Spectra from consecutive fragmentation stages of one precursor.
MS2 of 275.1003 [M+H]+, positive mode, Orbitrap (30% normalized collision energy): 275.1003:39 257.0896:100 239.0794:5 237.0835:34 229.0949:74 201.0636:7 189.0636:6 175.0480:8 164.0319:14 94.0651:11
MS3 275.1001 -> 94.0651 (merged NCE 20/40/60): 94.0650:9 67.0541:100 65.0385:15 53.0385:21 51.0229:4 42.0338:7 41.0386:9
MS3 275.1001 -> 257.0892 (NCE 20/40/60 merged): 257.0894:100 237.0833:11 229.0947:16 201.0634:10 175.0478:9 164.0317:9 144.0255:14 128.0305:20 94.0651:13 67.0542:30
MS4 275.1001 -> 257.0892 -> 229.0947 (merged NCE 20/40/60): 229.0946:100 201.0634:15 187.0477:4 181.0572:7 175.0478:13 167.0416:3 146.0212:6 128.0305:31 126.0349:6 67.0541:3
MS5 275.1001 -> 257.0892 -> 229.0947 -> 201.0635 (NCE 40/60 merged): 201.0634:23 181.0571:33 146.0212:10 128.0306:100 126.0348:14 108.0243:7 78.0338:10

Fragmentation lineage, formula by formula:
C12H14F3N2O2+ -(C6H6F3NO2)-> C6H8N+
C12H14F3N2O2+ -(H2O)-> C12H12F3N2O+ -(CO)-> C11H12F3N2+ -(C2H4)-> C9H8F3N2+
Question: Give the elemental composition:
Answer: C12H13F3N2O2
Question: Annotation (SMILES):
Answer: O=C(O)C1CCCN(c2ncccc2C(F)(F)F)C1
